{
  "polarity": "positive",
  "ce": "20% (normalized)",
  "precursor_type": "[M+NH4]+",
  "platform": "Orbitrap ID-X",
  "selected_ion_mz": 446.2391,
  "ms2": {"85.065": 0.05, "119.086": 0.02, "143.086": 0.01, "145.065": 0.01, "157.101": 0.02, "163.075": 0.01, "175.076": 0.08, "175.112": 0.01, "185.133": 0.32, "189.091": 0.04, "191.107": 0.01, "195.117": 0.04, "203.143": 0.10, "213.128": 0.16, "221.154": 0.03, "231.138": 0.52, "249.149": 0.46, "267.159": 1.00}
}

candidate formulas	C21H32O9 (+1.5 ppm), C19H34F2O6S (+2.0 ppm), C22H31ClF2N2O2 (+2.5 ppm), C15H25F5N8O (-4.4 ppm); 59 CHNOPSFCl formulas within 5 ppm
formula	C21H32O9
fragments	267.159 C15H23O4+, 249.149 C15H21O3+, 231.138 C15H19O2+
class	Lipids and lipid-like molecules > Prenol lipids > Terpene lactones
smiles	C1(OCCCC(C)C2=C(C)CC3OC(=O)C(=C)C3C2O)OC(CO)C(O)C(O)C1O
